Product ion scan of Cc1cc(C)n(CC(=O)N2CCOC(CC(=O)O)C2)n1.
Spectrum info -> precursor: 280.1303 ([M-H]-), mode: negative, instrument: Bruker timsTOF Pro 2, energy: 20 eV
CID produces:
strong (>30%): 153.0666 280.1295
medium (5-30%): 109.0768 144.0666 196.1095
CCS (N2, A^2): 179.1
